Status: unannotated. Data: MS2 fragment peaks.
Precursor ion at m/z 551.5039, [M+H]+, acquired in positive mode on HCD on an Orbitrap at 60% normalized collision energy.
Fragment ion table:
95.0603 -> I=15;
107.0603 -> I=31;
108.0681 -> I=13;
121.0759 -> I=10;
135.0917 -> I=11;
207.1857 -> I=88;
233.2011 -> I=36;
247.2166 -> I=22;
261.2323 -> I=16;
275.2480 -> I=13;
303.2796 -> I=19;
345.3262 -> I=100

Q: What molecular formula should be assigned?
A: C36H62N4
Q: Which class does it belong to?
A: Organoheterocyclic compounds > Pyridines and derivatives > Hydropyridines
Q: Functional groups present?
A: pyridine, long alkyl chain
Q: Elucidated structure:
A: CCCCCCCCN=c1ccn(CCCCCCCCCCn2ccc(=NCCCCCCCC)cc2)cc1
Q: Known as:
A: Octenidine
